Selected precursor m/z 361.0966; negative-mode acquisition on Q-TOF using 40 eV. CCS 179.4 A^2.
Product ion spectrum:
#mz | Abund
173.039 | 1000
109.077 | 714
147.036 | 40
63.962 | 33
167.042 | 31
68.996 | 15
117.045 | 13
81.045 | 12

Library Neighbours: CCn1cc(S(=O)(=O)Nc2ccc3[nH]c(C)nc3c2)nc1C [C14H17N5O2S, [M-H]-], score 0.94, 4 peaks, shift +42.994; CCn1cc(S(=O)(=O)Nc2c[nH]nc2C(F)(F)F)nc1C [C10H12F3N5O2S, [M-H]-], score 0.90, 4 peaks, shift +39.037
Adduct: [M-H]-
Candidate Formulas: C12H23FO9S (-2.2 ppm), C14H17F3N4O2S (+4.0 ppm), C13H19ClF4N2O3 (+5.1 ppm), C10H16FN8O4P (+6.2 ppm), C17H22ClF2O2P (+6.8 ppm); 116 CHNOPSFCl formulas within 10 ppm
Formula: C14H17F3N4O2S
Precursor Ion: C14H16F3N4O2S-
Groups: aniline nitrogen; sulfonamide; benzene ring; imidazole; trifluoromethyl
Smiles: CCn1cc(S(=O)(=O)Nc2ccccc2NCC(F)(F)F)nc1C
Name: 1-ethyl-2-methyl-N-{2-[(2,2,2-trifluoroethyl)amino]phenyl}-1H-imidazole-4-sulfonamide
